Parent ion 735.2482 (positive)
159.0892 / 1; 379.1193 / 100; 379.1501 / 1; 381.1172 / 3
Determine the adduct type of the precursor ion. [2M+Na]+. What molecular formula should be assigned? C20H21ClN2O2. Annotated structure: CCN(Cc1ccccn1)C(=O)C1CC12CCOc1ccc(Cl)cc12. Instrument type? Bruker timsTOF Pro 2. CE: 20 eV. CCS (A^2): 272.4.
